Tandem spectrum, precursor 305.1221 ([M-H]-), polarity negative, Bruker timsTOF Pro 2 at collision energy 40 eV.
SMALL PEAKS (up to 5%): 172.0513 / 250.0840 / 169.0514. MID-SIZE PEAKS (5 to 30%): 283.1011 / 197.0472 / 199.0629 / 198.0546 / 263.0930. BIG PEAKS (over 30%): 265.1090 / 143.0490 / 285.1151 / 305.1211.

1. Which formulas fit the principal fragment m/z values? 285.1151 C15H14FN4O-, 265.1090 C15H13N4O-, 199.0629 C10H7N4O-, 198.0546 C10H6N4O-, 197.0472 C10H5N4O-, 172.0513 C9H6N3O-, 169.0514 C9H5N4-, 143.0490 C10H7O-
2. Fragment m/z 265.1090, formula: C15H13N4O-
3. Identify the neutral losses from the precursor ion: FH (hydrogen fluoride) to 285.1151
4. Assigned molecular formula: C15H16F2N4O
5. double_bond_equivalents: 9
6. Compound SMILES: CC1CN(C(=O)c2cccc(-c3ncn[nH]3)c2)CCC1(F)F
7. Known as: 4,4-difluoro-3-methyl-1-[3-(1H-1,2,4-triazol-5-yl)benzoyl]piperidine
